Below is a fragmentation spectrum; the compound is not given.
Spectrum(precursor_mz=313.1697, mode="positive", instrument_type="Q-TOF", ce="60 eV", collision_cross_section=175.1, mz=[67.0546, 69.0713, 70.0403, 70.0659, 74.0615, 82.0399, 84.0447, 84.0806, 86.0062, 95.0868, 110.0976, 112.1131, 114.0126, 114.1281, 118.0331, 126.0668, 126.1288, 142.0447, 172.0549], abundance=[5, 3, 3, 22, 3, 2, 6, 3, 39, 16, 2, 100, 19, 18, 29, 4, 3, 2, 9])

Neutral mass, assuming [M+H]+: 313.1697 - 1.0073 = 312.1624 Da.
With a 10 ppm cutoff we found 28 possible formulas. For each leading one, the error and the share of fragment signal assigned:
C14H24N4O2S +1.4 ppm, 100%
C12H23F3N4S +9.2 ppm, 89%
C10H20N10S +10.0 ppm, 89%
m/z 118.0331 fits C14H24N4O2S (as C4H8NOS+) and rules out C10H20N10S.
Best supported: C14H24N4O2S, mass error +1.4 ppm, RDBE 5.
Subformula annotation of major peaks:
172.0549 C6H10N3OS+, loss of C8H15NO
118.0331 C4H8NOS+, loss of C10H17N3O
114.1281 C7H16N+, loss of C7H9N3O2S
114.0126 C3H4N3S+, loss of C11H21NO2
112.1131 C7H14N+, loss of C7H11N3O2S
95.0868 C7H11+, loss of C7H14N4O2S
86.0062 C3H4NS+, loss of C11H21N3O2
84.0447 C4H6NO+, loss of C10H19N3OS
70.0659 C4H8N+, loss of C10H17N3O2S
Pieces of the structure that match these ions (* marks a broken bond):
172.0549 *CSc1nncn1CCOC
114.1281 *N1C(C)CCCC1C
112.1131 *N1C(C)CCCC1C
95.0868 *C(C)CCCC(*)C
The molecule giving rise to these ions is COCCn1cnnc1SCC(=O)N1C(C)CCCC1C (C14H24N4O2S).
